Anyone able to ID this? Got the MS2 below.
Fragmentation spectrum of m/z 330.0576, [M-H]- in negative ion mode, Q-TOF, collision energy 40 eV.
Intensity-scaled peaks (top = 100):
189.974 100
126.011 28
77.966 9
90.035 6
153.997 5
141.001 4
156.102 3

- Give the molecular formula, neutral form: C14H18ClNO4S
- What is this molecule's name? (1r,4r)-4-[(2-chlorobenzenesulfonamido)methyl]cyclohexane-1-carboxylic acid
- What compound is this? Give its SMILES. O=C(O)C1CCC(CNS(=O)(=O)c2ccccc2Cl)CC1
